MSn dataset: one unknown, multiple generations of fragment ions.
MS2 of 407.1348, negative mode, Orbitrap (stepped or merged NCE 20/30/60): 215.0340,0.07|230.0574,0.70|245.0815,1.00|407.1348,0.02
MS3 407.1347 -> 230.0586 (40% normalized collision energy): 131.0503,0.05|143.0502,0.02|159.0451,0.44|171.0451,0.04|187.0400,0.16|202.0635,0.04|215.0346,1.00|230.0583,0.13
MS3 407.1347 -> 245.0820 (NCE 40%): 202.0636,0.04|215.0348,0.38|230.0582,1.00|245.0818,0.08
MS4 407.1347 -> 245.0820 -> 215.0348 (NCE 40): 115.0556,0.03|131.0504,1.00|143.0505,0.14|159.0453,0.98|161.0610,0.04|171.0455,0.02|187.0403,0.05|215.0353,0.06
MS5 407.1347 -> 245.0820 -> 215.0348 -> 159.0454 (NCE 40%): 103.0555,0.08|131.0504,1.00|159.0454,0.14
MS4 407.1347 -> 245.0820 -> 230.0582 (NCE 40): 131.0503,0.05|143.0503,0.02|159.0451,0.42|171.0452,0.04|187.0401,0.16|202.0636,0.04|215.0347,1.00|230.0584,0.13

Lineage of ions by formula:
C20H23O9- -(C7H13O5)-> C13H10O4-
C20H23O9- -(C6H10O5)-> C14H13O4- -(C2H6)-> C12H7O4- -(C2O2)-> C10H7O2-
C20H23O9- -(C6H10O5)-> C14H13O4- -(CH3)-> C13H10O4-
Q: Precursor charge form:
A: [M-H]-
Q: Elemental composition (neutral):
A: C20H24O9
Q: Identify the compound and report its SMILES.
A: COc1cc(OC2OC(CO)C(O)C(O)C2O)c2c(O)c(C(C)=O)c(C)cc2c1
Q: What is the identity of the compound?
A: Torachrysone 8-O-Glucoside
